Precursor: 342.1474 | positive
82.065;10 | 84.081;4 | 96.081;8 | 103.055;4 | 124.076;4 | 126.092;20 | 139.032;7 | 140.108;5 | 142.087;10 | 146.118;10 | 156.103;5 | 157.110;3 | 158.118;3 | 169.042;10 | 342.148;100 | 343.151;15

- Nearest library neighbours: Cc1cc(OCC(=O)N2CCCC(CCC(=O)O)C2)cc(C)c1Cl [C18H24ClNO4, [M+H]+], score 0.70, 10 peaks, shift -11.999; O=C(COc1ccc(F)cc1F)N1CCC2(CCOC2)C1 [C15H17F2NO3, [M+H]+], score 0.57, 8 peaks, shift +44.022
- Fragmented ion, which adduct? [M+H]+
- Which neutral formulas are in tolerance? C16H16FN7O (+0.3 ppm), C17H24ClNO4 (+2.2 ppm), C16H19N7S (-6.3 ppm); 54 CHNOPSFCl formulas within 10 ppm
- Predicted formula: C17H24ClNO4
- Can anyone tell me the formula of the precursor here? C17H25ClNO4+
- Note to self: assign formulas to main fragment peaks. 169.042 C9H10ClO+; 146.118 C7H16NO2+; 142.087 C7H12NO2+; 126.092 C7H12NO+; 82.065 C5H8N+
- Precursor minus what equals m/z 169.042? C8H15NO3
- Deduced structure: O=C(COc1cc(C)c(Cl)c(C)c1)N1CCC(CO)(COC)C1
- Which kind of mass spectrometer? Bruker timsTOF Pro 2
- Energy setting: 20/40/60 eV combined
- CCS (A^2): 187.1
